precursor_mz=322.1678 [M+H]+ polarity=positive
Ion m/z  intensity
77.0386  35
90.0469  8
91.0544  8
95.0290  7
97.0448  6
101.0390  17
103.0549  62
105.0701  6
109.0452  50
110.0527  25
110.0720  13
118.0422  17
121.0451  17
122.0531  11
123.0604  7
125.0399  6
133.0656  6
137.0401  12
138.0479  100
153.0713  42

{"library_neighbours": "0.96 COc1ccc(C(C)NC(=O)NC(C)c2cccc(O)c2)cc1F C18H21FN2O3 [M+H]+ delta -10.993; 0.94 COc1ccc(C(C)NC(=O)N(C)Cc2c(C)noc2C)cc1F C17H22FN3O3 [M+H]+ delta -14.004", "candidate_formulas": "C15H20FN5O2 (+1.3 ppm), C18H19N5O (+4.9 ppm), C10H20F5N5O (+5.4 ppm), C12H24FN5O2S (-9.2 ppm); 26 CHNOPSFCl formulas within 10 ppm", "formula": "C15H20FN5O2", "fragments": "153.0713 C9H10FO+, 109.0452 C7H6F+, 77.0386 C6H5+", "diagnostic_ions": "109.0452 = fluorobenzyl; 91.0544 = benzyl/tropylium; 77.0386 = phenyl", "groups": "methoxy, urea, benzene ring, aryl fluoride", "smiles": "COc1ccc(C(C)NC(=O)NCCCn2cncn2)cc1F", "instrument": "Bruker timsTOF Pro 2", "collision_energy": "60 eV", "ccs": "167.4"}
